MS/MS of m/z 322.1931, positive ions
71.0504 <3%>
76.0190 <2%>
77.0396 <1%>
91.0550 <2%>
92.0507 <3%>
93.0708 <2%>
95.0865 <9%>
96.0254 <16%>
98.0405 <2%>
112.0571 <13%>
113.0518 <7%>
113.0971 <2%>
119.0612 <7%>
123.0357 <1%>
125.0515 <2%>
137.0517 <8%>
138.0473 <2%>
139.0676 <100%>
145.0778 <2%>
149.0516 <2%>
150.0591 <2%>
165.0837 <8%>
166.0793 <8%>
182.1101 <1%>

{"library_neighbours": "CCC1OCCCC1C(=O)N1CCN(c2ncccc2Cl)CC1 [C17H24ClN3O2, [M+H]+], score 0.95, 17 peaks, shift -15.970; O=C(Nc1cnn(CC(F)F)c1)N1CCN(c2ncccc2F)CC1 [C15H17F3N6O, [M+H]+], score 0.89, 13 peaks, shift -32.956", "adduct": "[M+H]+", "neutral_mass": "321.1853", "formula": "C17H24FN3O2", "fragments": "166.0793 C8H9FN3+, 165.0837 C9H10FN2+, 139.0676 C7H8FN2+, 137.0517 C7H6FN2+, 113.0518 C5H6FN2+, 96.0254 C5H3FN+, 95.0865 C7H11+, 71.0504 C4H7O+", "name": "1-(2-ethyloxane-3-carbonyl)-4-(3-fluoropyridin-2-yl)piperazine", "smiles": "CCC1OCCCC1C(=O)N1CCN(c2ncccc2F)CC1", "instrument": "Bruker timsTOF Pro 2", "collision_energy": "60 eV", "ccs": "174.4"}
